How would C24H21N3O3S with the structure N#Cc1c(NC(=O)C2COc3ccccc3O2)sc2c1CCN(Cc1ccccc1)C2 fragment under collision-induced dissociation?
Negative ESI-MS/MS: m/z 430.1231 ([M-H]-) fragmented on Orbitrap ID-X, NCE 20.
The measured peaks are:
121.029:6 149.024:15 430.123:100[C24H20N3O3S-]
